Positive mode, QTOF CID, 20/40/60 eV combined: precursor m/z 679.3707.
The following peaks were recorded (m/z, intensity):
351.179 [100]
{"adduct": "[2M+Na]+", "neutral_mass": "328.1899", "formula": "C18H24N4O2"}
